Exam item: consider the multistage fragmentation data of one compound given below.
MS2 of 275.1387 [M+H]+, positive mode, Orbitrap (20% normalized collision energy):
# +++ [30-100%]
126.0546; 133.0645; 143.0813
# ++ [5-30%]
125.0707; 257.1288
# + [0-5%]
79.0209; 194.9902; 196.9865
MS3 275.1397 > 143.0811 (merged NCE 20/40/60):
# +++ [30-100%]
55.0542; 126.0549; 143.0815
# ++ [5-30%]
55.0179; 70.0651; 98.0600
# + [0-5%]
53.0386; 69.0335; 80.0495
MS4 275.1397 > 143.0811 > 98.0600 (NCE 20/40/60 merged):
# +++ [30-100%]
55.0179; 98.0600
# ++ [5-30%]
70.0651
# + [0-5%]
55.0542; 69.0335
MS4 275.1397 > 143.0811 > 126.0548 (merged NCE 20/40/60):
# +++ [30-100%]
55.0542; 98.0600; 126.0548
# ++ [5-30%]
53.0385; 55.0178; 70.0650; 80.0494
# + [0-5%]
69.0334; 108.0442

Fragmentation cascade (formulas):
C15H19N2O3+ -(C9H8O)-> C6H11N2O2+ -(CH3NO)-> C5H8NO+
C15H19N2O3+ -(C9H8O)-> C6H11N2O2+ -(H3N)-> C6H8NO2+
Question: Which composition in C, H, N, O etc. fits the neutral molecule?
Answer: C15H18N2O3
Question: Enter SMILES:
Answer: O=C1CC(C(=O)NC2c3ccccc3CC2O)CCN1
